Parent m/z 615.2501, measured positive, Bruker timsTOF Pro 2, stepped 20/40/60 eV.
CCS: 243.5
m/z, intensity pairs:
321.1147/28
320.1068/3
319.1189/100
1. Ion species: [2M+Na]+
2. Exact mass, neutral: 296.1292
3. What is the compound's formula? C15H21ClN2O2
4. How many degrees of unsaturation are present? 6
